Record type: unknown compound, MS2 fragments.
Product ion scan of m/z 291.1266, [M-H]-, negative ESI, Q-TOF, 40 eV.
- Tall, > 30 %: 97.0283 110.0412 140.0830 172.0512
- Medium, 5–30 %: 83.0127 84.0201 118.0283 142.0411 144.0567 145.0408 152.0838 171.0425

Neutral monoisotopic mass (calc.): 292.1336
Give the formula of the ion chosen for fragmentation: C14H16FN4O2-
Fragment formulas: 140.0830 C6H10N3O-, 110.0412 C6H5FN-, 84.0201 C2H2N3O-
Assignment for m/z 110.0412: C6H5FN-
Proposed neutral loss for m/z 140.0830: C8H6FNO
Q: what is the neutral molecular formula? C14H17FN4O2
Double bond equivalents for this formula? 8
Contained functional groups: amide; benzene ring; aryl fluoride
Structure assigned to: 2-(1-tert-butyl-5-oxo-4,5-dihydro-1H-1,2,4-triazol-4-yl)-N-(2-fluorophenyl)acetamide
Write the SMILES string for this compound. c1nn(C(C)(C)C)c(=O)n1CC(=O)Nc1ccccc1F
